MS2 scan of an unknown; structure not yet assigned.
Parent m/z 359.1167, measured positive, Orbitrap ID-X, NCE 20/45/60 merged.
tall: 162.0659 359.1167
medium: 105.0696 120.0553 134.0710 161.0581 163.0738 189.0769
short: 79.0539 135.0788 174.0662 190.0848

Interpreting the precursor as [M+H]+ gives M = 359.1167 - 1.0073, i.e. 358.1094 Da.
Within 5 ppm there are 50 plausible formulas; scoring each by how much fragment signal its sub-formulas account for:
C17H18N4O3S -1.5 ppm, 100%
C14H16F2N4O5 +1.5 ppm, 100%
C15H12F2N8O -2.2 ppm, 100%
C10H18N10OS2 -3.4 ppm, 100%
Coverage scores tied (C17H18N4O3S, C14H16F2N4O5); formula set to C17H18N4O3S (-1.5 ppm, RDBE 11).
Assign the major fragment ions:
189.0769 C9H9N4O+, loss of C8H10O2S
163.0738 C8H9N3O+, loss of C9H10NO2S
162.0659 C8H8N3O+, loss of C9H11NO2S
161.0581 C8H7N3O+, loss of C9H12NO2S
134.0710 C7H8N3+, loss of C10H11NO3S
120.0553 C6H6N3+, loss of C11H13NO3S
105.0696 C8H9+, loss of C9H10N4O3S
Explained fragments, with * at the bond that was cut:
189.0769 *N1CCc2nc3cc[nH]n3c(=O)c2C1
105.0696 *c1ccccc1CC
Correct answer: CCc1ccccc1S(=O)(=O)N1CCc2nc3cc[nH]n3c(=O)c2C1 with formula C17H18N4O3S
